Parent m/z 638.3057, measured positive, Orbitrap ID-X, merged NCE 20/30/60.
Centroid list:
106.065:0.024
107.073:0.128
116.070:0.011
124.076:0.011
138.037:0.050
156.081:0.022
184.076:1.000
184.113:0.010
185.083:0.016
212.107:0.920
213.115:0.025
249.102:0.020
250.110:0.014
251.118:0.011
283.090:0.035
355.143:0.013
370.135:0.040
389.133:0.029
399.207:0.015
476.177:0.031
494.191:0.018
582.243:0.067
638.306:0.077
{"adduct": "[M+H]+", "neutral_mass": "637.2974", "precursor_ion": "C38H44N3O4S+", "fragments": "212.107 C14H14NO+; 184.076 C12H10NO+; 107.073 C7H9N+", "formula": "C38H43N3O4S", "groups": "carboxylic acid, thioether, benzene ring, pyridine, indole", "smiles": "CCOc1ccc(-c2ccc(Cn3c(CC(C)(C)C(=O)O)c(SC(C)(C)C)c4cc(OCc5ccc(C)cn5)ccc43)cc2)cn1", "name": "Fiboflapon"}
